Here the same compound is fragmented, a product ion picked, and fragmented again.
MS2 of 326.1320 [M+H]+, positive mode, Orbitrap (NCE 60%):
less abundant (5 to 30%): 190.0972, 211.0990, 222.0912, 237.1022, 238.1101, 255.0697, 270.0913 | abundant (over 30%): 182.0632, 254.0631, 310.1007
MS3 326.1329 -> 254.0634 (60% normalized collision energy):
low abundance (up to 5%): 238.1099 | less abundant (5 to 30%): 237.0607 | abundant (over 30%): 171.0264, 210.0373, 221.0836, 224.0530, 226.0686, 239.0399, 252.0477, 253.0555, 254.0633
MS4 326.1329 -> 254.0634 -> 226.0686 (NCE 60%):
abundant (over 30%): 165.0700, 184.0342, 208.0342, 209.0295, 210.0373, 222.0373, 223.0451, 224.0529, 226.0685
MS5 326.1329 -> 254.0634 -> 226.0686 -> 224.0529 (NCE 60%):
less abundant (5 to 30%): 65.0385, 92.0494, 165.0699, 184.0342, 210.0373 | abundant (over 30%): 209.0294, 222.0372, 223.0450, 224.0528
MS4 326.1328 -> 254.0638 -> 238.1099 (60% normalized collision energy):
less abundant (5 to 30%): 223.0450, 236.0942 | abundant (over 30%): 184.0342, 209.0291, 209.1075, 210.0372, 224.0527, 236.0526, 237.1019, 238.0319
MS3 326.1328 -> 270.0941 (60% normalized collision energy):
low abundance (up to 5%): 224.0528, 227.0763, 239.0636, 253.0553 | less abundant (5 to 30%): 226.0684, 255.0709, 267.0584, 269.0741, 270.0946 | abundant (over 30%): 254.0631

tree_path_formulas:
C18H20N3OS+ -(C2H4N2)-> C16H16NOS+
FORMULA	C18H19N3OS
SMILES	CNc1nc(-c2ccccc2)c(-c2ncc(C)c(OC)c2C)s1
